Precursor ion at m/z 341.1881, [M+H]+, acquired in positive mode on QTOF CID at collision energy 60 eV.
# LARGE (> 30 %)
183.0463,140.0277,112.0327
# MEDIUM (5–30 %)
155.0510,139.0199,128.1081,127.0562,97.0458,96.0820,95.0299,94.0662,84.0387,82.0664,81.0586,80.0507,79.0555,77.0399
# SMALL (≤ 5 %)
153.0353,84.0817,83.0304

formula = C17H25FN2O4
smiles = COc1cc(F)c(C(=O)N(C)CC2CC(OC)CN2C)cc1OC
name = 2-fluoro-4,5-dimethoxy-N-{[(2S,4S)-4-methoxy-1-methylpyrrolidin-2-yl]methyl}-N-methylbenzamide
